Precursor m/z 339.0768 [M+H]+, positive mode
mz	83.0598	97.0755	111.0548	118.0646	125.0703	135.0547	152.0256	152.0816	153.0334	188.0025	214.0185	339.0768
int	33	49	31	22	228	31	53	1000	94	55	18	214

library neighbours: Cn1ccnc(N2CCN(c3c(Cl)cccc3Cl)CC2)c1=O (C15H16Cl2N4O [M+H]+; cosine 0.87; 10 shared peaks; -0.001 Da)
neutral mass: 338.0701
candidate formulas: C9H21F2N2O3PS2 (-1.2 ppm), C15H16Cl2N4O (-1.8 ppm), C19H12F2N2S (+1.8 ppm), C11H8F2N8O3 (+2.3 ppm), C11H16F5O4P (-3.3 ppm); 58 CHNOPSFCl formulas within 5 ppm
formula: C15H16Cl2N4O
fragments: 188.0025 C8H8Cl2N+; 152.0816 C7H10N3O+; 152.0256 C8H7ClN+; 111.0548 C5H7N2O+; 83.0598 C4H7N2+
groups: aniline nitrogen, benzene ring, piperazine, aryl chloride
smiles: Cn1ccnc(N2CCN(c3cccc(Cl)c3Cl)CC2)c1=O
name: 3-[4-(2,3-dichlorophenyl)piperazin-1-yl]-1-methyl-1,2-dihydropyrazin-2-one
instrument: Orbitrap ID-X
collision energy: NCE 20/30/60 merged
